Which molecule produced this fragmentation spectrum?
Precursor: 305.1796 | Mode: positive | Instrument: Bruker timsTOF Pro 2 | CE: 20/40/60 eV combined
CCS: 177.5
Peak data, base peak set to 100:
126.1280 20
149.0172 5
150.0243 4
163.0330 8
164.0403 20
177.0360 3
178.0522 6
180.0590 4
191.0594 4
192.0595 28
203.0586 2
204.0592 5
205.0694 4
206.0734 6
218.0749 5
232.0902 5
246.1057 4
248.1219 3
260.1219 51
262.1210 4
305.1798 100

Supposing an [M+H]+ ion, M works out to 305.1796 - 1.0073 = 304.1723 Da.
Searched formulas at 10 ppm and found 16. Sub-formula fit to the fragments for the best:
C16H24N4S +0.5 ppm, 90%
C15H26ClFN2O +1.8 ppm, 87%
C13H22F2N4O2 +4.1 ppm, 88%
C18H25ClN2 +5.6 ppm, 85%
Result: C16H24N4S (+0.5 ppm, RDBE 7). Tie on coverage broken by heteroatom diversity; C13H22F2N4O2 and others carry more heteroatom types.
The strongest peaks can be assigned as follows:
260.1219 C14H18N3S+, loss of dimethylamine or ethylamine (C2H7N)
206.0734 C10H12N3S+, loss of C6H13N
204.0592 C10H10N3S+, loss of C6H15N
192.0595 C9H10N3S+, loss of C7H15N
164.0403 C8H8N2S+, loss of C8H17N2
163.0330 C8H7N2S+, loss of C8H18N2
126.1280 C8H16N+, loss of C8H9N3S
Here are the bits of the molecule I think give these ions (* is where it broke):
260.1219 *CC1CCN(c2ncnc3sc(CC)cc23)CC1
164.0403 *c1ncnc2sc(CC)cc12
163.0330 *c1ncnc2sc(CC)cc12
126.1280 *CCC(CC*)CN(C)C
The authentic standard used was [(1-{6-ethylthieno[2,3-d]pyrimidin-4-yl}piperidin-4-yl)methyl]dimethylamine, C16H24N4S, SMILES CCc1cc2c(N3CCC(CN(C)C)CC3)ncnc2s1.
